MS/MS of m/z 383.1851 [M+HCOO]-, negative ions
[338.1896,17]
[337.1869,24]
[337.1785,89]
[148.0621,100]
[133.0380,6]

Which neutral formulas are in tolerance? C15H23FN6O2 (+0.7 ppm), C12H24F2N6O3 (-2.7 ppm), C18H22N6O (+4.1 ppm), C13H28FN4O3P (-4.2 ppm); 34 CHNOPSFCl formulas within 10 ppm
Give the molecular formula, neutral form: C18H22N6O
Precursor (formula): C19H23N6O3-
Q: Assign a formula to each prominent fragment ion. 338.1896 C18H22N6O-, 337.1785 C18H21N6O-, 148.0621 C6H6N5-
What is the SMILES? Cn1ncc2c(NCc3ccccc3CN3CCC(O)C3)ncnc21
Instrument: Bruker timsTOF Pro 2
Energy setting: stepped 20/40/60 eV
Collision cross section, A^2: 193.2
